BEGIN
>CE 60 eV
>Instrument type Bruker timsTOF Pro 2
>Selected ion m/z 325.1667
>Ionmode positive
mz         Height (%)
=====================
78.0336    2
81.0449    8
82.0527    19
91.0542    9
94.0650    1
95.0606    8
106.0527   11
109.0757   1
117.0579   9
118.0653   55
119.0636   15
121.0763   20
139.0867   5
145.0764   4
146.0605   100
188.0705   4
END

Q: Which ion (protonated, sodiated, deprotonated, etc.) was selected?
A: [M+H]+
Q: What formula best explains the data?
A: C18H20N4O2
Q: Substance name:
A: N-{5H,6H,7H,8H-imidazo[1,2-a]pyridin-6-yl}-5-oxo-1-phenylpyrrolidine-3-carboxamide
Q: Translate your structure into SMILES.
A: O=C(NC1CCc2nccn2C1)C1CC(=O)N(c2ccccc2)C1
